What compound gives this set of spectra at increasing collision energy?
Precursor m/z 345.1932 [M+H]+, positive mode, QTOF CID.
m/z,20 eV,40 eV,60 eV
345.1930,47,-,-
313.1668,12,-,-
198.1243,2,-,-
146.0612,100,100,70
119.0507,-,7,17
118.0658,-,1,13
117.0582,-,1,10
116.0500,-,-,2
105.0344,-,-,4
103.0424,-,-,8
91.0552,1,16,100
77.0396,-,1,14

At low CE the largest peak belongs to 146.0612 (C9H8NO+); by high CE, 91.0552 (C7H7+) is largest.
FRAGMENTS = 313.1668 C17H21N4O2+, 146.0612 C9H8NO+, 119.0507 C8H7O+, 118.0658 C8H8N+, 117.0582 C8H7N+, 91.0552 C7H7+, 77.0396 C6H5+
FORMULA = C18H24N4O3
SMILES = COCCN1C(=O)NC2CN(Cc3ccc(OC)c(C#N)c3)CCC21
